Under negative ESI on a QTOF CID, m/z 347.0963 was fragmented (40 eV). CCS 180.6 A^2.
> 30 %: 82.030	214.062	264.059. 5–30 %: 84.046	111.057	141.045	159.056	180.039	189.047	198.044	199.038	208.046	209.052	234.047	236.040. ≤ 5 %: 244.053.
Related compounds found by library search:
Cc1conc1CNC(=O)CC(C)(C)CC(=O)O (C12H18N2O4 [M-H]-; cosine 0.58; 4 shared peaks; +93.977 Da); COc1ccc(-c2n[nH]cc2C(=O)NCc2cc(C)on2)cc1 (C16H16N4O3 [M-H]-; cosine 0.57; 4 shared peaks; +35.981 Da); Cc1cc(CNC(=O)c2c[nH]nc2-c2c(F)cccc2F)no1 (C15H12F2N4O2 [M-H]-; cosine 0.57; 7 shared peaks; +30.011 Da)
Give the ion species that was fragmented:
[M-H]-
Candidate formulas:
C16H14F2N4O3 (+0.5 ppm), C9H20ClF2N6O2P (-1.8 ppm), C11H12N10O4 (-2.1 ppm), C17H21N2O2PS (-7.4 ppm); 101 CHNOPSFCl formulas within 10 ppm
What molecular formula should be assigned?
C16H14F2N4O3
Write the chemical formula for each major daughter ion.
264.059 C12H8F2N3O2-; 214.062 C11H8N3O2-; 208.046 C10H6F2N2O-; 198.044 C11H6N2O2-; 189.047 C10H6FN2O-; 159.056 C9H7N2O-; 141.045 C9H5N2-; 82.030 C4H4NO-
Interpret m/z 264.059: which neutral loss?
C4H5NO
Structural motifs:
amide, benzene ring, pyrazole
Molecular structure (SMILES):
Cc1cc(CNC(=O)c2c[nH]nc2-c2cccc(OC(F)F)c2)no1
